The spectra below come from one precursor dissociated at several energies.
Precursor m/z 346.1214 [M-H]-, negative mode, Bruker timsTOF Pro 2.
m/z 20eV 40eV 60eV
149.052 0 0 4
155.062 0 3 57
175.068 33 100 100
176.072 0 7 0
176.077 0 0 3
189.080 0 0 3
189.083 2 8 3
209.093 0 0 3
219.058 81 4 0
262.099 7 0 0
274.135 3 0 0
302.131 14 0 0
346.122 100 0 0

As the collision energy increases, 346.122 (C17H17FN3O4-) gives way to 175.068 (C10H8FN2-) as the dominant ion.
Formula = C17H18FN3O4
Smiles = Cc1nc2cc(F)cc(C(=O)N3CCOC(CC(=O)O)C3)c2nc1C
